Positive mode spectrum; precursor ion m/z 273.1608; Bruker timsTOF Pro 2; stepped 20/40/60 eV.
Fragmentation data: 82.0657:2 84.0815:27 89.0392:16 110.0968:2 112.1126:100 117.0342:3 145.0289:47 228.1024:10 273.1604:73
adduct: [M+H]+
formula: C16H20N2O2
smiles: CCN1CCCC(NC(=O)c2coc3ccccc23)C1
